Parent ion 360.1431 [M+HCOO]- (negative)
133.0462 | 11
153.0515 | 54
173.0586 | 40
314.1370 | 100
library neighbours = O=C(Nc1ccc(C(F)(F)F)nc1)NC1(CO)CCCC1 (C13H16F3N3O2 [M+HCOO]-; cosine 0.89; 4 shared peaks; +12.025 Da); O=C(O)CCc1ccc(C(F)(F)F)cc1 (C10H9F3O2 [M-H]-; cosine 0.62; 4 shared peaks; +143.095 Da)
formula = C16H20F3NO2
fragments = 314.1370 C16H19F3NO2-; 173.0586 C9H8F3-; 153.0515 C9H7F2-
groups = amide; benzene ring; trifluoromethyl
smiles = CC(CNC(=O)C1CCOCC1)c1ccc(C(F)(F)F)cc1
instrument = Bruker timsTOF Pro 2
collision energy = stepped 20/40/60 eV
ccs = 194.5
